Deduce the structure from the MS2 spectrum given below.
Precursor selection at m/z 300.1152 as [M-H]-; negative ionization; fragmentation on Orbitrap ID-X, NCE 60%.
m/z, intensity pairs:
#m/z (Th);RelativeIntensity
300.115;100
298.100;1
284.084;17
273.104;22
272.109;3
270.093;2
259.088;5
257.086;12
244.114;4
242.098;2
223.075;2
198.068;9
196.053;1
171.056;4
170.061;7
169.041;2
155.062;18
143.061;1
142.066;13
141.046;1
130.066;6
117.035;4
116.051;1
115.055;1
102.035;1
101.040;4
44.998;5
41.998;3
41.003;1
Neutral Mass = 301.1215
Precursor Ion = C19H14N3O-
Fragments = 284.084 C18H10N3O-, 41.998 CNO-
Diagnostic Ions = 41.998 = cyanate
Formula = C19H15N3O
Rdbe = 14
Groups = benzene ring, pyrazole, pyrimidine
Name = 2-methyl-3,5-diphenylpyrazolo[1,5-a]pyrimidin-7-ol
Smiles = Cc1[nH]n2c(=O)cc(-c3ccccc3)nc2c1-c1ccccc1
